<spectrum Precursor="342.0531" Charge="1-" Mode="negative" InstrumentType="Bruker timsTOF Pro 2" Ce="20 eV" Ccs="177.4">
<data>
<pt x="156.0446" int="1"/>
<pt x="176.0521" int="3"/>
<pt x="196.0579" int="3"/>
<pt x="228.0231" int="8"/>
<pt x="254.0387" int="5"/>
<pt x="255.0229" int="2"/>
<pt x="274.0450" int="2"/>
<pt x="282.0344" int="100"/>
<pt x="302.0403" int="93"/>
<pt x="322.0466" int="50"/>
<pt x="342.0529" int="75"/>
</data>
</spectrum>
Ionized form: [M-H]-
Proposed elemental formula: C14H12F3N3O2S
Which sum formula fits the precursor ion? C14H11F3N3O2S-
Label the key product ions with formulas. 322.0466 C14H10F2N3O2S-; 302.0403 C14H9FN3O2S-; 282.0344 C14H8N3O2S-; 254.0387 C13H8N3OS-; 228.0231 C11H6N3OS-
Proposed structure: O=C(CCC(F)(F)F)Nc1ccc(C(=O)Nc2nccs2)cc1
